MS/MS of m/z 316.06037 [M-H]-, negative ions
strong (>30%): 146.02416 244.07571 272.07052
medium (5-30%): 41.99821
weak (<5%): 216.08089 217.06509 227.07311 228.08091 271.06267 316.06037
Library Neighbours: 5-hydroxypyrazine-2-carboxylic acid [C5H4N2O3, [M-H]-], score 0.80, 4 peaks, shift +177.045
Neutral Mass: 317.0688
Candidate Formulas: C10H10F3N7S (+1.9 ppm), C19H11NO4 (-3.7 ppm), C9H15ClF3N5S (-3.9 ppm); 35 CHNOPSFCl formulas within 5 ppm
Formula: C19H11NO4
Fragments: 272.07052 C18H10NO2-, 244.07571 C17H10NO-, 146.02416 C8H4NO2-
Neutral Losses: CO2 (carbon dioxide) to 272.07052
Smiles: O=C(O)c1cc2ccccc2cc1N1C(=O)c2ccccc2C1=O
Instrument: Orbitrap ID-X, MSn scans merged into one pseudo-MS2
Collision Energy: NCE 15/20/40/60 merged
